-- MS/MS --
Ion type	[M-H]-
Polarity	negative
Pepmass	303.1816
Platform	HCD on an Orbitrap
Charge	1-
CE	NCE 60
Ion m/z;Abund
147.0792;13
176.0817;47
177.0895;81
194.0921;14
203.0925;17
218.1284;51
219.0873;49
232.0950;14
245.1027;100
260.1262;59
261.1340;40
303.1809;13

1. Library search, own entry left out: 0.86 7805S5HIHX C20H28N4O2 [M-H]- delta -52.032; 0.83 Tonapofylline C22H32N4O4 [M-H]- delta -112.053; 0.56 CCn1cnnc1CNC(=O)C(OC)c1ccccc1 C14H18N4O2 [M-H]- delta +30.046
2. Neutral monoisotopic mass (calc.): 304.1899
3. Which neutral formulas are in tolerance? C11H24F4N4O (+0.8 ppm), C15H28O6 (+0.9 ppm), C16H32OS2 (-1.9 ppm), C16H24N4O2 (-3.5 ppm), C14H23F3N4 (+4.6 ppm); 7 CHNOPSFCl formulas within 5 ppm
4. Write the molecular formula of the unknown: C16H24N4O2
5. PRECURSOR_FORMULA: C16H23N4O2-
6. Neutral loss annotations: C3H6 (propene) to 261.1340
7. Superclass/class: Organoheterocyclic compounds > Imidazopyrimidines > Purines and purine derivatives
8. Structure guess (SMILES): CCCn1c(=O)c2[nH]c(C3CCCC3)nc2n(CCC)c1=O
